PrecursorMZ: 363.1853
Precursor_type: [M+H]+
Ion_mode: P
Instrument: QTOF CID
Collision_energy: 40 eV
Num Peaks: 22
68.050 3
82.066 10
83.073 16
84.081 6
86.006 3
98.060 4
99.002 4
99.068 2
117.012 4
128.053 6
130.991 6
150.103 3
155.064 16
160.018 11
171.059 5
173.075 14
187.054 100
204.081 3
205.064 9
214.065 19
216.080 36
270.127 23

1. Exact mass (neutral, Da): 362.1776
2. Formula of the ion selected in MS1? C18H27N4O2S+
3. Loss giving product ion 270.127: C6H7N
4. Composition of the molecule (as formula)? C18H26N4O2S
5. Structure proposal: c1(NC2CCCN(S(=O)(=O)c3cn(CC(C)C)cn3)C2)ccccc1
